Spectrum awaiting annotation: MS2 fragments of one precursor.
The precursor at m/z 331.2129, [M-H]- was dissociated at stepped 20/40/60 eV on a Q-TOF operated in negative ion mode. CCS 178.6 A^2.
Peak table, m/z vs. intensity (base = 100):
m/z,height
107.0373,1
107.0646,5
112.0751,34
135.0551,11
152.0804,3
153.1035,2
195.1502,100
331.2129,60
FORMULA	C18H28N4O2
GROUPS	amide, piperidine, pyrazole
SMILES	Cc1n[nH]c(C)c1CC(=O)N1CCCC(NC(=O)C2CCCC2)C1
